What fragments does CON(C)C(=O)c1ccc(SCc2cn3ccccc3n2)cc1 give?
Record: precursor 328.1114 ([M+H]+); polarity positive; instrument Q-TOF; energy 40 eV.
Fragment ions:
105.0455 14
131.0611 100
132.0685 63
240.0727 10
CCS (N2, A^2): 172.7
